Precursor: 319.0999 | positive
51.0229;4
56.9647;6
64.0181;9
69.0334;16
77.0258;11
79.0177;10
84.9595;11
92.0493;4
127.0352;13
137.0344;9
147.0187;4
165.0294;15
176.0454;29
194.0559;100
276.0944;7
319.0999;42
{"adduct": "[M+H]+", "formula": "C15H12F2N4O2", "rdbe": "11", "smiles": "COc1ccc2nc(C(=O)NCc3cc(F)ccc3F)cn2n1", "name": "N-[(2,5-DIFLUOROPHENYL)METHYL]-6-METHOXYIMIDAZO[1,2-B]PYRIDAZINE-2-CARBOXAMIDE", "instrument": "Orbitrap ID-X, MSn scans merged into one pseudo-MS2", "collision_energy": "stepped or merged NCE 20/30/40/60"}
